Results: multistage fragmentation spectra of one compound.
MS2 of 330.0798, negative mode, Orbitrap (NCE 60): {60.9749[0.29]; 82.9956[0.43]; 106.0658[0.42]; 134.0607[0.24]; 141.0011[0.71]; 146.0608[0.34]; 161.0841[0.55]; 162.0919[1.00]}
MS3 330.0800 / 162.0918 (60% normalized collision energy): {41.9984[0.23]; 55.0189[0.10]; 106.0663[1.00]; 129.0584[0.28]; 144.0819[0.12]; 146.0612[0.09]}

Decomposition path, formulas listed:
C17H16NO4S-, minus C7H4O3S gives C10H12NO-
Q: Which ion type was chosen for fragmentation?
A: [M-H]-
Q: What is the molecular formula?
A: C17H17NO4S
Q: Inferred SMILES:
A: CCC(=O)Nc1cc(C(=O)OCC(=O)c2cccs2)ccc1C
